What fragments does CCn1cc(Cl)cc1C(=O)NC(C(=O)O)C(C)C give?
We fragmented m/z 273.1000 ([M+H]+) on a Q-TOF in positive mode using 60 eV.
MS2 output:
Intense (>30%): [99.9955 [C4H3ClN+] 127.9909 [C5H3ClNO+]]
Moderate (5-30%): [72.9848 92.0501 [C6H6N+] 93.0583 [C6H7N+] 128.0270 [C6H7ClN+] 138.0116 [C7H5ClN+] 156.0222 [C7H7ClNO+]]
CCS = 161.7
